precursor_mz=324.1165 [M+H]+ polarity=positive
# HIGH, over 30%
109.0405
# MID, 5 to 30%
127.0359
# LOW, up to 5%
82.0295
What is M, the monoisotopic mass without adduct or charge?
323.1081
Deduce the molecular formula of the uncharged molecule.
C15H15F2N3O3
Looking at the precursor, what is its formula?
C15H16F2N3O3+
Give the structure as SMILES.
c1nn(C)cc1C(=O)N(CCC(=O)O)Cc1cccc(F)c1F
So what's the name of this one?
3-{N-[(2,3-difluorophenyl)methyl]-1-(1-methyl-1H-pyrazol-4-yl)formamido}propanoic acid
MS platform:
Bruker timsTOF Pro 2
Energy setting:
40 eV
Collision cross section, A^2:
168.3
